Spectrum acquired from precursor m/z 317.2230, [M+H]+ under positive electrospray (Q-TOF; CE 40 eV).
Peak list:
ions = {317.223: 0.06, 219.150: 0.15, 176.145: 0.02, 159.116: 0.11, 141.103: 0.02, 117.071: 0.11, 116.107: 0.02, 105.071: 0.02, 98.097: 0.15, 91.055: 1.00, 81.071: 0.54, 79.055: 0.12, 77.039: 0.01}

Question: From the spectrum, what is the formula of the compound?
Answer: C19H28N2O2
Question: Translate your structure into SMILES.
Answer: C1CC(Cc2ccccc2)CC1NC(=O)NC1CCC(O)CC1
